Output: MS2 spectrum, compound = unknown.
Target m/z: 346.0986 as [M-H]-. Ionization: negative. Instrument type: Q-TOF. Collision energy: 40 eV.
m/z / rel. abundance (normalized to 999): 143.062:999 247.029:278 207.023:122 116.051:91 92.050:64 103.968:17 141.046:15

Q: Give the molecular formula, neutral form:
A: C15H17N5O3S
Q: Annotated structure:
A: c1(C(C)(C)C)nc(NS(=O)(=O)c2cnn(-c3ccccc3)c2)no1
